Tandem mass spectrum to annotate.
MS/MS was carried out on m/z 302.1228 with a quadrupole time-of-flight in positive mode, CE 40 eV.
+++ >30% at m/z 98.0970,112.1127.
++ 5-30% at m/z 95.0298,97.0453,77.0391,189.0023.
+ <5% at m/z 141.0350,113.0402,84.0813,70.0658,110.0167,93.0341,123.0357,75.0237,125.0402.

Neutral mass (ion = [M+H]+): 302.1228 - 1.0073 = 301.1155 Da.
Of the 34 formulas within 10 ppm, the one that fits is C14H20FNO3S (+2.4 ppm, RDBE 5).
Fragment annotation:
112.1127 C7H14N+, loss of C7H7FO3S
98.0970 C6H12N+, loss of C8H9FO3S
97.0453 C6H6F+, loss of C8H15NO3S
95.0298 C6H4F+, loss of C8H17NO3S
77.0391 C6H5+, loss of C8H16FNO3S; phenyl
Assigned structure COc1ccc(F)cc1S(=O)(=O)N1CC(C)CC(C)C1; molecular formula C14H20FNO3S.
